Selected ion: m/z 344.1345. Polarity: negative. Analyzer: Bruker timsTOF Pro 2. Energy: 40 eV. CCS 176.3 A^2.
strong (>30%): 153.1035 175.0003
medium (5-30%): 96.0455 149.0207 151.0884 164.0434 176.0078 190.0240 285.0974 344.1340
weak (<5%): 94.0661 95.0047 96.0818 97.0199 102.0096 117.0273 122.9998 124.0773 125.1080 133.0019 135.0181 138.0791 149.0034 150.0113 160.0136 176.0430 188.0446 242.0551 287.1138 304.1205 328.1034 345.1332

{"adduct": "[M-H]-", "formula": "C14H18F3N5O2", "smiles": "CN1CC2C(CCCN2C(=O)Nc2cnn(C)c2C(F)(F)F)C1=O"}
